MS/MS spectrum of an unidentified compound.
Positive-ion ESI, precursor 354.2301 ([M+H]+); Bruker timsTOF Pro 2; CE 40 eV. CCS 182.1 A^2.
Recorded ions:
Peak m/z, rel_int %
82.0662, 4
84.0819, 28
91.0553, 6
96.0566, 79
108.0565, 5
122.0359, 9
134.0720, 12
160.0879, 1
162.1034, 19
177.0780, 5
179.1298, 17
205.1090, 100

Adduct [M+H]+ -> M = 354.2301 - 1.0073 = 353.2228 Da
A 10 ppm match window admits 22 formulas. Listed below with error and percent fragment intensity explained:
C17H28FN5O2 +0.3 ppm, 100%
C20H27N5O +3.6 ppm, 100%
C19H31NO5 +7.4 ppm, 100%
Coverage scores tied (C20H27N5O, C19H31NO5); formula set to C20H27N5O (+3.6 ppm, RDBE 10).
Explaining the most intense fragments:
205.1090 C10H13N4O+, loss of C10H15N
179.1298 C9H15N4+, loss of C11H13NO
162.1034 C9H12N3+, loss of C11H16N2O
134.0720 C7H8N3+, loss of C13H20N2O
96.0566 C4H6N3+, loss of C16H22N2O
91.0553 C7H7+, loss of C13H21N5O; benzyl/tropylium
84.0819 C5H10N+, loss of C15H18N4O; tetrahydropyridinium (piperidine type)
Fragment-to-structure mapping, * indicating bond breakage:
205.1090 *C(=O)N1CCC(Nc2cccnn2)CC1
179.1298 *N1CCC(Nc2cccnn2)CC1
162.1034 *CCC(CC*)Nc1cccnn1
96.0566 *Nc1cccnn1
Identity: N-(4-phenylbutan-2-yl)-4-[(pyridazin-3-yl)amino]piperidine-1-carboxamide, C20H27N5O, structure CC(CCc1ccccc1)NC(=O)N1CCC(Nc2cccnn2)CC1.
